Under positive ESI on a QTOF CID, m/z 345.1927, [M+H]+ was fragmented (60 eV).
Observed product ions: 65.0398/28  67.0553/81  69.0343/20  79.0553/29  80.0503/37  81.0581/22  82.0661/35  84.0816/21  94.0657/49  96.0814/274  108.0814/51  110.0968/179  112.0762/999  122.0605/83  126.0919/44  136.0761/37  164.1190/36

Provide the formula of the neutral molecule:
C18H24N4O3
Structural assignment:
OC1(Cc2nc(C3CC3)no2)CCCN(Cc2ncc(C3CC3)o2)C1
